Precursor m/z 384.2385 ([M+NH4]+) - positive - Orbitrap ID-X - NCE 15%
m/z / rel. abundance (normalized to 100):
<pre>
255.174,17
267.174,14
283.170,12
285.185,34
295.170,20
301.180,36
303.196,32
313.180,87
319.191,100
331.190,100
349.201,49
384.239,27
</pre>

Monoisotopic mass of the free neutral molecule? 366.2042. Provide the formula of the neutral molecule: C20H30O6. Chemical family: Dihydrofurans / Furanones. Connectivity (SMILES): CC1CCC2(C)C(CC(O)C(O)C23CO3)C1(C)CCC1=CC(O)OC1=O. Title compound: challenge-230.
